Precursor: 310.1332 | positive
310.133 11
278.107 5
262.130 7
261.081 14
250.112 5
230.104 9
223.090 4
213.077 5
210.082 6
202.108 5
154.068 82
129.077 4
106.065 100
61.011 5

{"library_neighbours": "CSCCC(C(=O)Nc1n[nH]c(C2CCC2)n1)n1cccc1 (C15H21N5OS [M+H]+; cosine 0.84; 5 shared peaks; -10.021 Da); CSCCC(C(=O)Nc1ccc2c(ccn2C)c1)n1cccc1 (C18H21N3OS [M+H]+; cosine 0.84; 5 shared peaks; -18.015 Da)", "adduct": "[M+H]+", "candidate_formulas": "C13H19N5O2S (-0.1 ppm), C11H13F2N9 (-0.9 ppm), C11H21FN3O4P (+1.8 ppm); 16 CHNOPSFCl formulas within 5 ppm", "formula": "C13H19N5O2S", "fragments": "278.107 C12H16N5OS+; 262.130 C12H16N5O2+; 261.081 C12H13N4OS+; 230.104 C11H12N5O+; 213.077 C11H9N4O+; 154.068 C8H12NS+; 106.065 C7H8N+; 61.011 C2H5S+", "groups": "amide; methoxy; thioether", "smiles": "c1ccn(C(CCSC)C(=O)Nc2n[nH]c(COC)n2)c1", "instrument": "Orbitrap ID-X", "collision_energy": "20% (normalized)"}
